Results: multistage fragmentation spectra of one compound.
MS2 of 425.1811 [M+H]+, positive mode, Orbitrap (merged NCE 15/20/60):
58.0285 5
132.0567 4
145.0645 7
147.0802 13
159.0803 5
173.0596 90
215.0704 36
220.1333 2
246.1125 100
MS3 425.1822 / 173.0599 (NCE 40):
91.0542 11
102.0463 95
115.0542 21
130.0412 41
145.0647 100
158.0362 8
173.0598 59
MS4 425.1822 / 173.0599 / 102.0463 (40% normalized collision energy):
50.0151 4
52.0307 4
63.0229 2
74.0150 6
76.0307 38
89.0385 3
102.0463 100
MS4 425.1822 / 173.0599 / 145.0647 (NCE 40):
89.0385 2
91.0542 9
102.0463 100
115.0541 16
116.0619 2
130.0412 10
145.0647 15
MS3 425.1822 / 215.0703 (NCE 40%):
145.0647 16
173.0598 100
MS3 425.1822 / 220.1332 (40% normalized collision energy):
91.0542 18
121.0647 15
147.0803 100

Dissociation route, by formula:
C22H25N4O5+, minus C11H16N4O3 gives C11H9O2+, minus C3H3O2 gives C8H6+
C22H25N4O5+, minus C11H16N4O3 gives C11H9O2+, minus CO gives C10H9O+
C22H25N4O5+, minus C9H14N4O2 gives C13H11O3+
C22H25N4O5+, minus C9H7N3O3 gives C13H18NO2+
1. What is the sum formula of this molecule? C22H24N4O5
2. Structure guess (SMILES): c1(C2C(C(=O)Nc3cccc(C(=O)NC(N)=O)c3)CCC(=O)N2C)ccc(OC)cc1
